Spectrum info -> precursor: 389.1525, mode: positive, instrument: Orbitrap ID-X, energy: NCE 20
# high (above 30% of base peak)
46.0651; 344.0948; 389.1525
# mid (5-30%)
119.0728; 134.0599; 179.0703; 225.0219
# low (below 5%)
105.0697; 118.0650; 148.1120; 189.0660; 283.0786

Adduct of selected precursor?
[M+H]+
Deduce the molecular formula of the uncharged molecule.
C20H24N2O4S
Assigned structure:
c12c(cc(C(=O)O)cc1S(=O)(=O)NCC(c1ccccc1)N(C)C)CCC2
